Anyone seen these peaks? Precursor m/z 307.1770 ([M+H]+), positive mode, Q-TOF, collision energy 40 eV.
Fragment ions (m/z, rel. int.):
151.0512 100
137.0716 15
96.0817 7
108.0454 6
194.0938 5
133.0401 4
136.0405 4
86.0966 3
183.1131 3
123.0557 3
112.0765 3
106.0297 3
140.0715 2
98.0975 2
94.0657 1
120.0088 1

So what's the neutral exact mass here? 306.1692
Looking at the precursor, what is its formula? C15H23N4O3+
Determine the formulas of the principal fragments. 194.0938 C9H12N3O2+; 151.0512 C7H7N2O2+; 137.0716 C7H9N2O+; 136.0405 C7H6NO2+; 133.0401 C7H5N2O+; 108.0454 C6H6NO+; 96.0817 C6H10N+; 86.0966 C5H12N+
Which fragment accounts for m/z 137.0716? C7H9N2O+
Fragment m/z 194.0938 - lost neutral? C6H11NO
Formula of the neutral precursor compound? C15H22N4O3
Degree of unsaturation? 7
What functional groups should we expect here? amide, tertiary amine, piperidine, morpholine
Structure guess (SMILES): C1C2C(CCN1C)OCCN2C(=O)c1cc(C(N)=O)cn1C
